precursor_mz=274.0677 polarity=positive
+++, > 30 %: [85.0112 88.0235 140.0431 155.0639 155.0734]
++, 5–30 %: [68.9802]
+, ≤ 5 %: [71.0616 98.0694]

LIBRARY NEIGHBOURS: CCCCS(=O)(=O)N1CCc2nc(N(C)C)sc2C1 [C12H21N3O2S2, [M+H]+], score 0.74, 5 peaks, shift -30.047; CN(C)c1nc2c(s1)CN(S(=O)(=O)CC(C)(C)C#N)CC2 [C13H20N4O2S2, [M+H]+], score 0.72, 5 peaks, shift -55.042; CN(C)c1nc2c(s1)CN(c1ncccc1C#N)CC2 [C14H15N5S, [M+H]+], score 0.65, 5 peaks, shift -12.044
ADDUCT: [M+H-CH3OH]+
NEUTRAL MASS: 305.0868
FORMULA: C11H19N3O3S2
FRAGMENTS: 155.0639 C7H11N2S+; 88.0235 C3H6NS+
SMILES: COCCS(=O)(=O)N1CCc2nc(N(C)C)sc2C1
INSTRUMENT: Bruker timsTOF Pro 2
COLLISION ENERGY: 60 eV
CCS: 157.9
